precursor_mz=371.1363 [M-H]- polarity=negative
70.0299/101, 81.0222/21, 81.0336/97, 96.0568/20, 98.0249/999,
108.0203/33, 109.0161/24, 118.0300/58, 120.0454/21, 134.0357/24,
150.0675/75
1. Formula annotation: C18H20N4O5
2. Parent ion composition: C18H19N4O5-
3. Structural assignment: N1(Cc2ccc(OC)cc2)CC(C(=O)Nc2ccn(CC(=O)O)n2)CC1=O
4. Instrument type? Bruker timsTOF Pro 2
5. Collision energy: 60 eV
6. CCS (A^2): 183.2
